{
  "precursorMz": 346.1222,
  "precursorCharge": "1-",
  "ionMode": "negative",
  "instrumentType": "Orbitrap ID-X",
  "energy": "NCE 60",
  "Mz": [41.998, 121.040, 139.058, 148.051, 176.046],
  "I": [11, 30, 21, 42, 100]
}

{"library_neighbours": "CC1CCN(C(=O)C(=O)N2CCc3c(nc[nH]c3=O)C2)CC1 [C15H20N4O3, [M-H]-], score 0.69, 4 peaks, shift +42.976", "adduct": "[M-H]-", "candidate_formulas": "C11H24Cl2FN5O2 (+1.1 ppm), C17H21N3O3S (-2.6 ppm), C9H20ClF2N7O3 (+3.0 ppm), C12H24F2NO6P (-4.2 ppm), C13H24ClF2NO5 (-4.7 ppm); 37 CHNOPSFCl formulas within 5 ppm", "formula": "C17H21N3O3S", "smiles": "CS(=O)(=O)C1CCCN(C(=O)c2cnn(-c3ccccc3)c2)CC1", "name": "4-methanesulfonyl-1-(1-phenyl-1H-pyrazole-4-carbonyl)azepane"}
